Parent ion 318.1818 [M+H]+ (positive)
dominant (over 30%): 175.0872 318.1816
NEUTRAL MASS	317.1739
CANDIDATE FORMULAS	C17H23N3O3 (+1.8 ppm), C17H26ClF2N (+7.4 ppm), C14H27N3O3S (-8.8 ppm); 22 CHNOPSFCl formulas within 10 ppm
FORMULA	C17H23N3O3
SMILES	O=C(NC1CCC(C(=O)O)CC1)c1cccnc1N1CCCC1
INSTRUMENT	Bruker timsTOF Pro 2
COLLISION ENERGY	20 eV
CCS	182.7
